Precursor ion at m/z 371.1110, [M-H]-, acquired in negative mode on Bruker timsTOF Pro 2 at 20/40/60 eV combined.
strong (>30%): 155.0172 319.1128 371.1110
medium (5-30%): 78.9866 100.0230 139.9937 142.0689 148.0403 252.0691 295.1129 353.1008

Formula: C16H24N2O4S2
Name: 4-methanesulfonyl-N-[2-methyl-2-(1-oxo-1lambda4-thiomorpholin-4-yl)propyl]benzamide
Smiles: CC(C)(CNC(=O)c1ccc(S(C)(=O)=O)cc1)N1CCS(=O)CC1
